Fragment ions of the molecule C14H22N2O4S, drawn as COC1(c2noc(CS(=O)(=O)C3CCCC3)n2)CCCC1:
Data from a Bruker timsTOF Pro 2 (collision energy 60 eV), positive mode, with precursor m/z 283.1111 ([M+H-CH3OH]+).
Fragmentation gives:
{"peak_list": [[64.9703, 0.039, "HO2S+"], [65.0396, 0.251, "C5H5+"], [67.0426, 0.073], [67.0550, 0.467, "C5H7+"], [69.0708, 0.345, "C5H9+"], [77.0401, 0.046], [79.0553, 0.052, "C6H7+"], [80.0503, 0.126], [81.0458, 0.068, "C4H5N2+"], [82.0660, 0.707], [88.9706, 0.048, "C2HO2S+"], [92.0501, 0.276], [93.0585, 0.030], [94.0657, 0.057], [102.0343, 0.133], [106.0657, 0.290], [107.0610, 0.123, "C6H7N2+"], [108.0697, 0.029, "C6H8N2+"], [109.0767, 1.000, "C6H9N2+"], [149.0712, 0.075, "C8H9N2O+"]]}
CCS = 166.0
